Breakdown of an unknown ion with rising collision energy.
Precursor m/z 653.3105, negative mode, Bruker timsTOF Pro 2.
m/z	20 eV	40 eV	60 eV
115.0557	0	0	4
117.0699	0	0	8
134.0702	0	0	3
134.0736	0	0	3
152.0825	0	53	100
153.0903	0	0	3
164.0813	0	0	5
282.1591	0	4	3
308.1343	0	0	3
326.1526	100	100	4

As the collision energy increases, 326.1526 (C18H20N3O3-) gives way to 152.0825 (C7H10N3O-) as the dominant ion.
1. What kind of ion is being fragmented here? [2M-H]-
2. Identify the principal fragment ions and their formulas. 326.1526 C18H20N3O3-, 152.0825 C7H10N3O-
3. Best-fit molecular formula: C18H21N3O3
4. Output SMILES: c1ccc(C2CN(C(=O)c3cc(CCC)n[nH]3)CC2C(=O)O)cc1
